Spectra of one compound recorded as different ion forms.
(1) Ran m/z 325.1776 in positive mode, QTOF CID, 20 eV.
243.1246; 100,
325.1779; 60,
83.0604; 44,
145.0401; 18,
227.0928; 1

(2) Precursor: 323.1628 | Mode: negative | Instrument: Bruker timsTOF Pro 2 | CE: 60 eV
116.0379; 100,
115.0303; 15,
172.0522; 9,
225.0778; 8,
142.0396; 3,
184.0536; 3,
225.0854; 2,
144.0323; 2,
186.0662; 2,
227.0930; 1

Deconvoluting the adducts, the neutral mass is 324.1703 from 325.1776 as [M+H]+, 324.1701 from 323.1628 as [M-H]-.
1. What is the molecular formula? C17H20N6O
2. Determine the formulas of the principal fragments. from the [M-H]- precursor, 225.0778 C12H9N4O-; 172.0522 C9H6N3O-; 116.0379 C7H4N2-; 115.0303 C7H3N2-
3. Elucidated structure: CN1CCN(C(=O)c2ccc3[nH]cnc3c2)CC1c1nccn1C
